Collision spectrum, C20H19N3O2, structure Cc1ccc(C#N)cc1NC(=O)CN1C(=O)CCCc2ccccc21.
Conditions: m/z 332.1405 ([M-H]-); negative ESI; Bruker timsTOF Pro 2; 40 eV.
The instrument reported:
strong (>30%): 131.062 [C8H7N2-] 160.077 [C10H10NO-]
medium (5-30%): 118.066 [C8H8N-] 157.041 [C9H5N2O-]
weak (<5%): 116.050 [C8H6N-] 130.065 [C9H8N-]
CCS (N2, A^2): 183.0
